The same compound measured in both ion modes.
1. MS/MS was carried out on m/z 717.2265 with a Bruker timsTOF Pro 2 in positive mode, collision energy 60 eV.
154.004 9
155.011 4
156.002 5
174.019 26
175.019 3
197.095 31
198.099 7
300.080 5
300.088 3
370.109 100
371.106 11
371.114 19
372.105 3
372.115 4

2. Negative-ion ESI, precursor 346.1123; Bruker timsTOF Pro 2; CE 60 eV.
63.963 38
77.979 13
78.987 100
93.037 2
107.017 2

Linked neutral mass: 347.1186 from 717.2265 as [2M+Na]+, 347.1196 from 346.1123 as [M-H]-
1. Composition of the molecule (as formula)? C18H21NO4S
2. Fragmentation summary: from the [M-H]- precursor, 78.987 CH3O2S-; 77.979 CH2O2S-; 63.963 O2S-
3. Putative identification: 2-(ethanesulfonyl)-N-[1-(4-phenoxyphenyl)ethyl]acetamide
4. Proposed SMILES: CCS(=O)(=O)CC(=O)NC(C)c1ccc(Oc2ccccc2)cc1
